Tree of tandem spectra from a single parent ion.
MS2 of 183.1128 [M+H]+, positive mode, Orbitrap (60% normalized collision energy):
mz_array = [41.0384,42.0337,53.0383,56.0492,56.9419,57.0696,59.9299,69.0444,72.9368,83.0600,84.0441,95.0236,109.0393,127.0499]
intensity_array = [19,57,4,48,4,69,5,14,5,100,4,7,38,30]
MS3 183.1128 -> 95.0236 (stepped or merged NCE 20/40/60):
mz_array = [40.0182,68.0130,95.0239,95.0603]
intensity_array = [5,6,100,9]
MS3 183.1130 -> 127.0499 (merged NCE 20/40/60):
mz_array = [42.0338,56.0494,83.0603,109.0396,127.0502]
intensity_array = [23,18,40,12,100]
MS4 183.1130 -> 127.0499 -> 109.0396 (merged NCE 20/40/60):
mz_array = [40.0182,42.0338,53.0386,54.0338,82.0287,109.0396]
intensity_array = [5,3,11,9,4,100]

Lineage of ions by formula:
C9H15N2O2+ -(C5H12O)-> C4H3N2O+
C9H15N2O2+ -(C4H8)-> C5H7N2O2+ -(H2O)-> C5H5N2O+
Q: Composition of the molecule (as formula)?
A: C9H14N2O2
Q: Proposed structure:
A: Cc1nn(C(C)(C)C)cc1C(=O)O
